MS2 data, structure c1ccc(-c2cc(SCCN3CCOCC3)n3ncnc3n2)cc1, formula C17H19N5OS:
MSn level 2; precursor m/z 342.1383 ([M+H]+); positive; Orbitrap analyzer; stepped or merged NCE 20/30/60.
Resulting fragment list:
42.0339 | 4 = C2H4N+; 70.0651 | 16 = C4H8N+; 84.0808 | 6 = C5H10N+; 114.0914 | 100 = C6H12NO+; 115.0543 | 3;
171.0668 | 8; 172.0217 | 3; 187.0328 | 4; 197.0825 | 3 = C11H9N4+; 255.0700 | 45 = C13H11N4S+;
342.1384 | 40 = C17H20N5OS+
